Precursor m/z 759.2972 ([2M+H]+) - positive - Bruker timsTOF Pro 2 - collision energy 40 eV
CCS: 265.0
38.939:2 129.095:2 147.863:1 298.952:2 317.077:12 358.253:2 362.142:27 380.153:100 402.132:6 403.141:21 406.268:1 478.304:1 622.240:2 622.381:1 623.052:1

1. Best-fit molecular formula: C20H18FN5O2
2. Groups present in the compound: amide; lactam; benzene ring; aryl fluoride
3. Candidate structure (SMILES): CCCc1nc(C(=O)Nc2cccc3c2C(=O)NC3)nn1-c1ccccc1F
